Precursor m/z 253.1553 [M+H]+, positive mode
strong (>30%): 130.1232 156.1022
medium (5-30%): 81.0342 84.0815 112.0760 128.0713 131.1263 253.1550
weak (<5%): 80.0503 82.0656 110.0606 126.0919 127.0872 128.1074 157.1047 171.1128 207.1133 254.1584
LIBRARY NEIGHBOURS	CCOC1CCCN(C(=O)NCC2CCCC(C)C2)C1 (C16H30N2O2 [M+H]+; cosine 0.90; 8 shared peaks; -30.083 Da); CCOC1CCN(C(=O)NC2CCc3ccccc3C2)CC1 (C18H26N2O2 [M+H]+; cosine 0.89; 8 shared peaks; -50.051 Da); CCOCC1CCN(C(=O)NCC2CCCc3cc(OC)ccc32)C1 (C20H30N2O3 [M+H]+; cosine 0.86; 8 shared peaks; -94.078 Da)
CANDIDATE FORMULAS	C10H21FN2O4 (-2.0 ppm), C13H20N2O3 (+2.5 ppm), C12H25ClO3 (-4.8 ppm), C11H17FN6 (-7.3 ppm), C13H20F4 (-8.3 ppm); 10 CHNOPSFCl formulas within 10 ppm
FORMULA	C13H20N2O3
FRAGMENTS	156.1022 C8H14NO2+, 130.1232 C7H16NO+, 128.1074 C7H14NO+, 128.0713 C6H10NO2+, 112.0760 C6H10NO+, 84.0815 C5H10N+, 81.0342 C5H5O+
SMILES	CCOCC1CCN(C(=O)NCc2ccoc2)C1
INSTRUMENT	Bruker timsTOF Pro 2
COLLISION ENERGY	20 eV
CCS	158.7
